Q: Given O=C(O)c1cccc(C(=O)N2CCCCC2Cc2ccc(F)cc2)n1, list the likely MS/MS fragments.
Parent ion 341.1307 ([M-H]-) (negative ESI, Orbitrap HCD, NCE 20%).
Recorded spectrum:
[186.072,118];[216.082,107];[218.098,622];[297.140,129];[341.130,1000]
